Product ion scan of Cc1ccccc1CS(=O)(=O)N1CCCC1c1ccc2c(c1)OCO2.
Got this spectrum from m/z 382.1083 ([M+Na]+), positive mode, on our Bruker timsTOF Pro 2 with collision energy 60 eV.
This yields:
77.0388[9.2]; 79.0551[12.5]; 103.0554[10.6]; 105.0702[100.0]; 159.0807[2.2]; 190.0852[3.8]; 191.0876[3.2]
Ion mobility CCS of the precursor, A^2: 175.6
